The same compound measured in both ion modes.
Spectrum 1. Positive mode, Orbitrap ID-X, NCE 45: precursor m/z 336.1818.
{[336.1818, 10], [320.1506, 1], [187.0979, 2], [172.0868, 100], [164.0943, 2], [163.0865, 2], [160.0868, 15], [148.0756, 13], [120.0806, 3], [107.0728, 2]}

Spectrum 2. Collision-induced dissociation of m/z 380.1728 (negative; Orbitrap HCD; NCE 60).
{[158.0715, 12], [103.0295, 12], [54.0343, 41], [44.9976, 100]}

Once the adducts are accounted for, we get 335.1745 from 336.1818 as [M+H]+, 335.1746 from 380.1728 as [M+HCOO]-.
1. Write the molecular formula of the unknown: C19H21N5O
2. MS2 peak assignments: from the [M+H]+ precursor, 172.0868 C10H10N3+, 160.0868 C9H10N3+, 148.0756 C9H10NO+
3. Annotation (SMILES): CN(C)c1cccc(C(=O)NCc2cc(-c3cccnc3)nn2C)c1
